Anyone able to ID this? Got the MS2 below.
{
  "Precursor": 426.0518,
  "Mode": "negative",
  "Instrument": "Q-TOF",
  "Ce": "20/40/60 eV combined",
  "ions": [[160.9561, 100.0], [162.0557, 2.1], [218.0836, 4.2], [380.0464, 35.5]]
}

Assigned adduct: [M+HCOO]-. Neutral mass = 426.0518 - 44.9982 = 381.0536 Da.
Of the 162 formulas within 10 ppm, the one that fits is C18H17Cl2NO4 (+0.4 ppm, RDBE 10).
Key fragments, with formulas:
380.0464 C18H16Cl2NO4-, loss of formic acid from the adduct (CH2O2)
218.0836 C12H12NO3-, loss of C7H6Cl2O3
160.9561 C6H3Cl2O-, loss of C13H15NO5
Fragments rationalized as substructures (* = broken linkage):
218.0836 *CC(O)COc1ccc2c(c1)NC(=O)CC2
160.9561 *Oc1c(Cl)cccc1Cl
In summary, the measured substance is O=C1CCc2ccc(OCC(O)COc3c(Cl)cccc3Cl)cc2N1, of composition C18H17Cl2NO4.
